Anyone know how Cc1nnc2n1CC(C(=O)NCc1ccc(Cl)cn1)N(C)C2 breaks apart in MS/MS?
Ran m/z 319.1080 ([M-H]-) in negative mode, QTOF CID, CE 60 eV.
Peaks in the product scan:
95.0484 999
96.0567 147 C4H6N3-
107.0365 560 C4H3N4-
108.0303 55
123.0664 71 C5H7N4-
123.0703 66
125.0820 100 C5H9N4-
Collision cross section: 175.5
